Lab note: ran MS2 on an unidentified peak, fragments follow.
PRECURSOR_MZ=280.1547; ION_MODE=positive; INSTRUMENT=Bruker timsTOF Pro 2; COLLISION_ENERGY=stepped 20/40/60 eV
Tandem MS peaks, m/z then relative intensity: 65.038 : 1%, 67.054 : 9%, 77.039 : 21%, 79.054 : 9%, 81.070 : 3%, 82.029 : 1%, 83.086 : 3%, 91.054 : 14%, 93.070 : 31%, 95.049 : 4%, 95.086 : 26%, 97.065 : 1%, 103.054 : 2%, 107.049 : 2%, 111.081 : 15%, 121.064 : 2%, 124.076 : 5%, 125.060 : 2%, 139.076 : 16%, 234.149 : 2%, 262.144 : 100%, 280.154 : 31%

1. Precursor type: [M+H]+
2. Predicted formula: C15H21NO4
3. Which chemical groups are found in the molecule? carboxylic acid, amide
4. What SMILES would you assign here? O=C(NC1CC2CC2(C(=O)O)C1)C1CC2CCC(C1)O2
